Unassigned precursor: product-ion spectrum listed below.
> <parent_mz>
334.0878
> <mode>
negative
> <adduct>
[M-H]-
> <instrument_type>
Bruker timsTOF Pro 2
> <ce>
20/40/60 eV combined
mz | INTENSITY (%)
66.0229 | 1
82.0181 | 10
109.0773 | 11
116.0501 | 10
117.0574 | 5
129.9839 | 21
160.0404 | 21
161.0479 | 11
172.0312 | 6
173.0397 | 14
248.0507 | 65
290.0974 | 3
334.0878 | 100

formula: C15H17N3O4S
smiles: CC(C)n1cnc(S(=O)(=O)N2CCc3c(C(=O)O)cccc32)c1
